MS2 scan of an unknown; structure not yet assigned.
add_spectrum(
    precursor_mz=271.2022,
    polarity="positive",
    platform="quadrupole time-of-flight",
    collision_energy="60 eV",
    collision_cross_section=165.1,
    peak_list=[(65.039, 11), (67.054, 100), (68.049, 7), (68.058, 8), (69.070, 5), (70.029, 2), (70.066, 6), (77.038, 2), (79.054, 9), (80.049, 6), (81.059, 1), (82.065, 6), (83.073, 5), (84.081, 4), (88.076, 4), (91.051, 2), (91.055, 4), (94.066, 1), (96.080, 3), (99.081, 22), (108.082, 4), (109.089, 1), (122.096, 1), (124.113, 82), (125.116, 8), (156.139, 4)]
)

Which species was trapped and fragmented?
[M+H]+
Molecule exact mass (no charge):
270.1943
Lost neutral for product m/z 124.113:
C6H13NO3
Molecular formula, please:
C14H26N2O3
Contained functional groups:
amide; methoxy; secondary amine; morpholine
Output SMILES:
CCC(NC1CCCC1OC)C(=O)N1CCOCC1
